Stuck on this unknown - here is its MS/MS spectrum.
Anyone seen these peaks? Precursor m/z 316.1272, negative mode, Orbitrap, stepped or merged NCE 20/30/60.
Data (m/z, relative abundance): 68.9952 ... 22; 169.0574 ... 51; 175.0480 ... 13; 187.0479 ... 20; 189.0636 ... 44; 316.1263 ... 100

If [M-H]- is correct, the neutral compound is 316.1272 + 1.0073 = 317.1345 Da.
Of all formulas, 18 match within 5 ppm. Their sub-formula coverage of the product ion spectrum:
C14H18F3N3O2 -2.0 ppm, 100%
C7H15F4N9O +2.9 ppm, 58%
C11H19N5O6 +3.0 ppm, 85%
C9H24FN5O2S2 -3.4 ppm, 85%
C7H18F3N9S -4.2 ppm, 58%
Assigning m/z 68.9952 as CF3- works for C14H18F3N3O2; the same peak has no subformula in C11H19N5O6.
C14H18F3N3O2 is favoured by the fragmentation data (-2.0 ppm; RDBE 6).
Explaining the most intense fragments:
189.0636 C8H8F3N2-, loss of C6H9NO2
187.0479 C8H6F3N2-, loss of C6H11NO2
175.0480 C7H6F3N2-, loss of C7H11NO2
169.0574 C8H7F2N2-, loss of C6H10FNO2
68.9952 CF3-, loss of C13H17N3O2
Fragments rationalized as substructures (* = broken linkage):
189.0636 *Cn1nc(C(F)(F)F)cc1C1CC1
187.0479 *Cn1nc(C(F)(F)F)cc1C1CC1
175.0480 *n1nc(C(F)(F)F)cc1C1CC1
68.9952 *C(F)(F)F
Structure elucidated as O=C(Cn1nc(C(F)(F)F)cc1C1CC1)NCC1CCCO1; its formula is C14H18F3N3O2.
